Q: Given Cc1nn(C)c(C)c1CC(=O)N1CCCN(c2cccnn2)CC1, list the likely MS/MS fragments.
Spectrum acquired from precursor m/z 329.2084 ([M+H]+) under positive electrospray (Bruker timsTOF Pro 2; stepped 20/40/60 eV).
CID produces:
108.056 6 C5H6N3+
122.072 4 C6H8N3+
123.092 77 C7H11N2+
136.088 14 C7H10N3+
179.130 32 C9H15N4+
329.209 100 C17H25N6O+
Ion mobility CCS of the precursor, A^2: 168.2
